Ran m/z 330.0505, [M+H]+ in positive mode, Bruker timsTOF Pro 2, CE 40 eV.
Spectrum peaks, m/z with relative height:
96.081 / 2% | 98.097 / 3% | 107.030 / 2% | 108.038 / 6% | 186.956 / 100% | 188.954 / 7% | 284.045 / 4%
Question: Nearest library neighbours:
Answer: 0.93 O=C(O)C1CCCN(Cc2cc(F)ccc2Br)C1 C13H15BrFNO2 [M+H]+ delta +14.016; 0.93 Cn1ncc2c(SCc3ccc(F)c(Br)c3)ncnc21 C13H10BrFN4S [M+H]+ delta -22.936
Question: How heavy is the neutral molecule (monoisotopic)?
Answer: 329.0427
Question: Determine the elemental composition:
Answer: C14H17BrFNO2
Question: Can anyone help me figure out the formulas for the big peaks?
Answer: 284.045 C13H16BrFN+; 186.956 C7H5BrF+; 108.038 C7H5F+
Question: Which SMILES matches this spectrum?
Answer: CC1CCCC(C(=O)O)N1Cc1cc(F)ccc1Br
